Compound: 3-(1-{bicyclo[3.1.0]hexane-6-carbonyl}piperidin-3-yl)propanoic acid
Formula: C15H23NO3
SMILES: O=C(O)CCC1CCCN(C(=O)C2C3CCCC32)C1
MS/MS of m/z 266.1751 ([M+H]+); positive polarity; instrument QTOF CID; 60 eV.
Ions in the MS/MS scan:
above 30% of base peak: m/z 79.0545 [C6H7+], 81.0702 [C6H9+], 96.0812 [C6H10N+], 77.0390 [C6H5+]
5-30%: m/z 95.0857 [C7H11+], 67.0547 [C5H7+], 109.0652 [C7H9O+], 93.0703 [C7H9+]
